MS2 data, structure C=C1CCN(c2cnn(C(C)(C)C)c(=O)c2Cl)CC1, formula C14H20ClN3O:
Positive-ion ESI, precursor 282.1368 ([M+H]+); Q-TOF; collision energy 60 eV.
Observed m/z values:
m=158.0121 i=100
m=77.0391 i=54
m=79.0545 i=33
m=118.0658 i=27
m=95.0247 i=24
m=91.0545 i=21
m=129.9933 i=21
m=94.0656 i=20
m=96.0811 i=18
m=131.0009 i=18
m=190.0987 i=17
m=80.0494 i=16
m=92.0502 i=15
m=122.0351 i=14
m=146.0121 i=14
